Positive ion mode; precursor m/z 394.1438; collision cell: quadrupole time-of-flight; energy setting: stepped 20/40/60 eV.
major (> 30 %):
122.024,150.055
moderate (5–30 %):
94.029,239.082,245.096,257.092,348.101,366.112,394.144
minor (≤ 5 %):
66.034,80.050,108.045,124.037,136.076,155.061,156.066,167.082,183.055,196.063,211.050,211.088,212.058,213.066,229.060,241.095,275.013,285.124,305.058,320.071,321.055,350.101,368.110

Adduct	[M+H]+
Formula	C18H23N3O5S
Smiles	CCOc1ccc(NC(=O)c2cccnc2OCC)cc1S(=O)(=O)N(C)C
